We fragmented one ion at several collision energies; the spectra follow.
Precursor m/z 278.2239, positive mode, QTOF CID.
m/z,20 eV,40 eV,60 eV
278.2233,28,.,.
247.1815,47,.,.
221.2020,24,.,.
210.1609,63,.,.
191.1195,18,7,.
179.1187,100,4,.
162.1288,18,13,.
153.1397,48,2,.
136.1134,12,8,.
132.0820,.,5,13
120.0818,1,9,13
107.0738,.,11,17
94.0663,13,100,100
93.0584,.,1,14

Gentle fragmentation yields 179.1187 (C10H15N2O+) as the main ion, while stronger fragmentation makes 94.0663 (C6H8N+) the main ion.
adduct	[M+H]+
fragments	247.1815 C15H23N2O+, 210.1609 C11H20N3O+, 191.1195 C11H15N2O+, 179.1187 C10H15N2O+, 153.1397 C9H17N2+, 136.1134 C9H14N+, 132.0820 C9H10N+, 120.0818 C8H10N+
formula	C16H27N3O
smiles	CC(CCc1cccn1C)NC(=O)N(C)C(C)C1CC1
